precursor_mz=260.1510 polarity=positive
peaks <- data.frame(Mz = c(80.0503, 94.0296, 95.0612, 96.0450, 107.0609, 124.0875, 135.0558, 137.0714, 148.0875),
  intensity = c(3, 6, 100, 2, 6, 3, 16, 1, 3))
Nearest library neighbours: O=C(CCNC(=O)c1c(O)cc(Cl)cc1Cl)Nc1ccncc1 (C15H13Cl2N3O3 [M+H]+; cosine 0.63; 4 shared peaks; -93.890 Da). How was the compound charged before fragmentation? [M+H]+. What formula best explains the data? C13H17N5O. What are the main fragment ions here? 135.0558 C7H7N2O+, 107.0609 C6H7N2+, 95.0612 C5H7N2+. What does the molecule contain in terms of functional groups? amide; pyrazole; pyrimidine. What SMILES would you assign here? Cc1ncc(C(=O)N(C)Cc2cnn(C)c2)c(C)n1. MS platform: Bruker timsTOF Pro 2. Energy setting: 40 eV. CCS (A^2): 161.4.
